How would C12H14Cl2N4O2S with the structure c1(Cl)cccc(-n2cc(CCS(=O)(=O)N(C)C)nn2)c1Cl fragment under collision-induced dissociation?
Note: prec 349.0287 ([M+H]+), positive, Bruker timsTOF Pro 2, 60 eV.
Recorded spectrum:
major (over 30%) | 108.985 [C6H2Cl+] 144.961 [C6H3Cl2+] 171.972
moderate (5 to 30%) | 115.055 140.050 141.058 142.066 148.008 149.016 151.019 172.968 175.020 176.027 177.034 182.977 210.996
Ion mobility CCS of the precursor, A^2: 175.2
